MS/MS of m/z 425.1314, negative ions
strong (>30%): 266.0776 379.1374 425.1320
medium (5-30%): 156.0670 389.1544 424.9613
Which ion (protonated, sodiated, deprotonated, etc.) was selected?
[M+Cl]-
Formulas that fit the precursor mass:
C23H23ClN4 (+2.2 ppm), C17H33ClF2OS2 (-2.4 ppm), C21H19FN6O (+4.0 ppm), C14H27N6O3PS (+4.4 ppm), C18H29ClFN2O2P (-4.9 ppm); 60 CHNOPSFCl formulas within 5 ppm
Formula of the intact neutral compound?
C21H19FN6O
Assign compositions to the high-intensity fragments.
389.1544 C21H18FN6O-
In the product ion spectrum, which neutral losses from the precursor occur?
ClH (hydrogen chloride) to 389.1544
SMILES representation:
O=C(CCNc1c(-c2ccc(F)cc2)nc2cnccn12)NCc1ccccn1
Library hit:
3-{[2-(4-FLUOROPHENYL)IMIDAZO[1,2-A]PYRAZIN-3-YL]AMINO}-N-[(PYRIDIN-2-YL)METHYL]PROPANAMIDE
Instrument:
Orbitrap ID-X
CE:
NCE 15%
